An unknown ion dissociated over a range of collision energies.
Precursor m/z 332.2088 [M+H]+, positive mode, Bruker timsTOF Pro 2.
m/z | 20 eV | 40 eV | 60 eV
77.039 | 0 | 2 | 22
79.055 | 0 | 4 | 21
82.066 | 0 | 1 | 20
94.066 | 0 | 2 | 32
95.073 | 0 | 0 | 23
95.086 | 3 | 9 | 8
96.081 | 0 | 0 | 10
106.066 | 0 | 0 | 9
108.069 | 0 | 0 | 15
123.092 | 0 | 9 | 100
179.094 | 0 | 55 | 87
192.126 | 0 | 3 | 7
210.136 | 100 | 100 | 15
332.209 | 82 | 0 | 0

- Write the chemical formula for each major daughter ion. 210.136 C9H16N5O+; 179.094 C8H11N4O+; 108.069 C6H8N2+; 95.073 C6H9N+; 94.066 C6H8N+; 82.066 C5H8N+; 79.055 C6H7+; 77.039 C6H5+
- Which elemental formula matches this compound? C17H25N5O2
- Can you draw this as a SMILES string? C1CC(C2CC2C(=O)N2CCC(c3n[nH]c(C(=O)NC)n3)CC2)C1
- Which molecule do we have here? rac-3-{1-[(1R,2S)-2-cyclobutylcyclopropanecarbonyl]piperidin-4-yl}-N-methyl-1H-1,2,4-triazole-5-carboxamide
